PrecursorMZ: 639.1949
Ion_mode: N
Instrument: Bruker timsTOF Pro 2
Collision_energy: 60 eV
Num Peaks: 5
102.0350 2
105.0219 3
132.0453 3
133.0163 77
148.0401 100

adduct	[2M-H]-
formula	C15H16N2O6
smiles	COc1cc(C#N)ccc1OCC(=O)N1CCOCC1C(=O)O
